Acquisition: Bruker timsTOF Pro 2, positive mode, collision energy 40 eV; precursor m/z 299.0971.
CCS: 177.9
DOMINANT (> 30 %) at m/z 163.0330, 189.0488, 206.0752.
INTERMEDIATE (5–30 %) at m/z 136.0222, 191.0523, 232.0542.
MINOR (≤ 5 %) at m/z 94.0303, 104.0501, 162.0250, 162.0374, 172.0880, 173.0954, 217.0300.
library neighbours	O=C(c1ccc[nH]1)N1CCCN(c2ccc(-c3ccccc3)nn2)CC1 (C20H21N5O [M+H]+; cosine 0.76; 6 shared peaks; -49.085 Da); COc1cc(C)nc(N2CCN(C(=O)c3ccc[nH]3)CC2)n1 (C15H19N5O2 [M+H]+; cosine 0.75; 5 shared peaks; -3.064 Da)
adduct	[M+H]+
candidate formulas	C14H19ClN2OS (-2.8 ppm), C15H14N4OS (+3.3 ppm), C9H14ClF3N6 (-7.5 ppm), C19H16ClF (-8.8 ppm); 47 CHNOPSFCl formulas within 10 ppm
formula	C15H14N4OS
groups	amide; pyridine; thiazole
smiles	CC(NC(=O)c1ccc[nH]1)c1nc(-c2cccnc2)cs1
name	N-{1-[4-(pyridin-3-yl)-1,3-thiazol-2-yl]ethyl}-1H-pyrrole-2-carboxamide
